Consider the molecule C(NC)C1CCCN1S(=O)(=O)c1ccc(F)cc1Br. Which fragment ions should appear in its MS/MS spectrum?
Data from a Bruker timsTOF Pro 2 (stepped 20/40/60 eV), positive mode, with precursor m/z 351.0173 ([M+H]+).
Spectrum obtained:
351.018 999
319.975 477
172.940 440
236.902 431
188.935 242
265.929 169
200.947 140
